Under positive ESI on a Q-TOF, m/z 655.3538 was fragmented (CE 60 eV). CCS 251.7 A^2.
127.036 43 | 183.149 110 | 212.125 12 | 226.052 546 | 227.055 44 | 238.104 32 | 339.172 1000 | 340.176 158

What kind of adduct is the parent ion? [2M+Na]+
Which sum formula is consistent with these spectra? C15H28N2O3S
What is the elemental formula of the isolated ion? C30H56N4NaO6S2+
Major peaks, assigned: 226.052 C8H13NNaO3S+, 183.149 C10H19N2O+
Structural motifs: sulfone, urea
Can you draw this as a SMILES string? CN(C(=O)NCCS(=O)(=O)CC1CCC1)C1CCCCC1
